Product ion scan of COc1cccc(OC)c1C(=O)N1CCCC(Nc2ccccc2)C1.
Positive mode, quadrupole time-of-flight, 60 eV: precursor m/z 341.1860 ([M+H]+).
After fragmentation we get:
```
77.0393[15] = C6H5+
79.0549[3] = C6H7+
92.0264[6] = C6H4O+
107.0132[71]
107.0499[3] = C7H7O+
109.0655[3] = C7H9O+
120.0209[3] = C7H4O2+
122.0366[80] = C7H6O2+
135.0445[6] = C8H7O2+
150.0315[100] = C8H6O3+
165.0550[72] = C9H9O3+
```
CCS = 179.1
